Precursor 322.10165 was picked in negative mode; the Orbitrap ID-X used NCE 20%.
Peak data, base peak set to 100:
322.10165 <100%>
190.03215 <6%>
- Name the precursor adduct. [M-H]-
- Exact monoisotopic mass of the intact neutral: 323.1092
- What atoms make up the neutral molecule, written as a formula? C18H17N3OS
- Please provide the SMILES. Cc1ccc(C(=O)c2sc(NCc3ccccc3)nc2N)cc1
